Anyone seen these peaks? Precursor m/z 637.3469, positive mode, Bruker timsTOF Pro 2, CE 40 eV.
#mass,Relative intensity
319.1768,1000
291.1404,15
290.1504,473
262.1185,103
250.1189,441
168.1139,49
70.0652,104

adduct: [2M+H]+
formula: C16H22N4O3
fragments: 319.1768 C16H23N4O3+, 290.1504 C15H20N3O3+, 262.1185 C13H16N3O3+, 250.1189 C12H16N3O3+, 70.0652 C4H8N+
smiles: Cc1noc(C2CCN(C(=O)C3CC(=O)N(C4CC4)C3)CC2)n1
name: 1-cyclopropyl-4-[4-(3-methyl-1,2,4-oxadiazol-5-yl)piperidine-1-carbonyl]pyrrolidin-2-one
